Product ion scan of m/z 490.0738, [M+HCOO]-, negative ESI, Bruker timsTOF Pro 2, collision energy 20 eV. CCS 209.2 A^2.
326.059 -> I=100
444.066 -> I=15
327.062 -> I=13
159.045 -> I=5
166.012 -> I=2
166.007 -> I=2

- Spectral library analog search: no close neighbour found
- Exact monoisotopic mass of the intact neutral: 445.0751
- State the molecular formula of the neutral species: C22H20ClNO5S
- Functional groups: amide, sulfone, benzene ring, aryl chloride
- Which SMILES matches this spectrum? Cc1ccc2c(=O)cc(C(=O)N(Cc3ccccc3Cl)C3CCS(=O)(=O)C3)oc2c1
